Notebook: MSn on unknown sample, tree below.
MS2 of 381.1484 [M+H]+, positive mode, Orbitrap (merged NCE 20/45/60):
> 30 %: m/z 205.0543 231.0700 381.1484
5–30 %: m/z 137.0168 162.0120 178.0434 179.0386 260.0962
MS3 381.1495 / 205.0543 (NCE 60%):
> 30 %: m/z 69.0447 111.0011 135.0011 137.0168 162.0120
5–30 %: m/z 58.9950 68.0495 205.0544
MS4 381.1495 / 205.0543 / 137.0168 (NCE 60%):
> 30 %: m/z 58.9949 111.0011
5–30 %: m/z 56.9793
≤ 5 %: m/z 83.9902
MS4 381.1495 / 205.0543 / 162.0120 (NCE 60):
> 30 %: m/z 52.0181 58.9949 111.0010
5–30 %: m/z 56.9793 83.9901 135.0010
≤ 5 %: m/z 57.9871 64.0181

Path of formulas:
C19H21N6OS+, minus C10H12N2O gives C9H9N4S+, minus C2H5N gives C7H4N3S+
- What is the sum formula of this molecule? C19H20N6OS
- Annotated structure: O=C(CN1CCN(c2ccnc(-c3nccs3)n2)CC1)Nc1ccccc1
